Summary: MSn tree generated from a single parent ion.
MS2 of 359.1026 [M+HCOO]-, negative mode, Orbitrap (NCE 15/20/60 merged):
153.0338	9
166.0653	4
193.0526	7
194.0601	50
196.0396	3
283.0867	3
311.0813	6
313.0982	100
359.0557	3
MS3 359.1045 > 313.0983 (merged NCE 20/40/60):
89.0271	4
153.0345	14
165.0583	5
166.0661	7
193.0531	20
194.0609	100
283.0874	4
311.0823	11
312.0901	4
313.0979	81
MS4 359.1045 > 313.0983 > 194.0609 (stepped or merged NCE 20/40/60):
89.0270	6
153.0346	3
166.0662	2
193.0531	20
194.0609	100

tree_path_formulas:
C21H15N2O4- -(CH2O2)-> C20H13N2O2- -(C7H5NO)-> C13H8NO-
Formula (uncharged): C20H14N2O2. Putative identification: N,3-diphenyl-2,1-benzoxazole-5-carboxamide. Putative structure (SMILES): O=C(Nc1ccccc1)c1ccc2noc(-c3ccccc3)c2c1.
